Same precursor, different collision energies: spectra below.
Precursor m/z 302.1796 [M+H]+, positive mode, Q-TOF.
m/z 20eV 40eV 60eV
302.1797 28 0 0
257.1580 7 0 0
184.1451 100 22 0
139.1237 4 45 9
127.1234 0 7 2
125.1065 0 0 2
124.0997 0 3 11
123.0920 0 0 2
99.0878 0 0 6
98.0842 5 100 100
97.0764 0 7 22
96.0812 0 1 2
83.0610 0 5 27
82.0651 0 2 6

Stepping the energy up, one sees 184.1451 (C9H18N3O+) lose its lead to 98.0842 (C5H10N2+).
- Annotate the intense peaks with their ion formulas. 184.1451 C9H18N3O+; 139.1237 C8H15N2+; 98.0842 C5H10N2+; 97.0764 C5H9N2+; 83.0610 C4H7N2+
- What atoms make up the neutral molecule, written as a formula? C13H21F2N5O
- Propose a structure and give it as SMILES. CCC(C(N)=O)N1CCN(Cc2nccn2C(F)F)CC1
- Identified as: 2-(4-{[1-(difluoromethyl)-1H-imidazol-2-yl]methyl}piperazin-1-yl)butanamide
